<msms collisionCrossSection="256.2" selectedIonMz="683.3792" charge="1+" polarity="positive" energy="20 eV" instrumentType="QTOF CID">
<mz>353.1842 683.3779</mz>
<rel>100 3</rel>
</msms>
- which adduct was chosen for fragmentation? [2M+Na]+
- Composition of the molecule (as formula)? C19H26N2O3
